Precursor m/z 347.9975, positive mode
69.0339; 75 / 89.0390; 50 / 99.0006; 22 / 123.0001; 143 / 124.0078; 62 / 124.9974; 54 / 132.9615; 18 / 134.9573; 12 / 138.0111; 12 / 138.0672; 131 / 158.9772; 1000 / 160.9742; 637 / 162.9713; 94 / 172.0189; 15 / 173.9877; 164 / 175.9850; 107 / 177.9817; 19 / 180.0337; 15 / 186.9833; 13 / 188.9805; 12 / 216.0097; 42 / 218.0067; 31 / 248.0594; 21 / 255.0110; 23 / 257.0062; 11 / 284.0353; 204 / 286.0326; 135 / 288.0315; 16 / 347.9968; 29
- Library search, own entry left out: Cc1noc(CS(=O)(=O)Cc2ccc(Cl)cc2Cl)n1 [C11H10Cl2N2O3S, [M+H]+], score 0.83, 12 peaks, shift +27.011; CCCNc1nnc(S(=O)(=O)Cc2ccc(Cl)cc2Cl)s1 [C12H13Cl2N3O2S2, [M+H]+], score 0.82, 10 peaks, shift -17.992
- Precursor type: [M+H]+
- Mass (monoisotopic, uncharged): 346.9898
- Give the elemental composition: C12H11Cl2N3O3S
- What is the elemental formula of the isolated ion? C12H12Cl2N3O3S+
- IHD? 8
- Enter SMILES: O=S(=O)(Cc1ccc(Cl)c(Cl)c1)Nc1noc(C2CC2)n1
- Instrument: Bruker timsTOF Pro 2
- CE: 20/40/60 eV combined
- Collision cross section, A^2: 163.4
